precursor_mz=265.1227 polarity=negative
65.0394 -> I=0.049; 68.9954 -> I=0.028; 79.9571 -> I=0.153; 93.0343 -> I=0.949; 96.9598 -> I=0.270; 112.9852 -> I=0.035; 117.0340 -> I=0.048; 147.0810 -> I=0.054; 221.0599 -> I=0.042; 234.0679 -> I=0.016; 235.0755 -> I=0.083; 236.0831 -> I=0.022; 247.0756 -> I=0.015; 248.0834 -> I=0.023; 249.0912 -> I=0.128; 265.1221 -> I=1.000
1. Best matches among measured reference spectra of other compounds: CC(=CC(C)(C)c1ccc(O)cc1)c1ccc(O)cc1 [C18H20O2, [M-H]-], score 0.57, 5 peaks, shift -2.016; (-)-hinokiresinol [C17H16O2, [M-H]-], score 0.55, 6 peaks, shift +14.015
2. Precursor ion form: [M-H]-
3. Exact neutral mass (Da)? 266.1307
4. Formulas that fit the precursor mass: C13H18F4O (+2.2 ppm), C18H18O2 (-2.6 ppm), C11H15FN6O (+3.2 ppm), C10H20ClFN4O (-3.7 ppm); 9 CHNOPSFCl formulas within 5 ppm
5. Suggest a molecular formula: C18H18O2
6. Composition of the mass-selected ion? C18H17O2-
7. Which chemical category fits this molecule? Stilbenes
8. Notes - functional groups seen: phenol, benzene ring
9. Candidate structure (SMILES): CC=C(C(=CC)c1ccc(O)cc1)c1ccc(O)cc1
10. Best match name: dienestrol
11. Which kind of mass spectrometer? Orbitrap ID-X, MSn scans merged into one pseudo-MS2
12. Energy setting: merged NCE 20/40/45/60
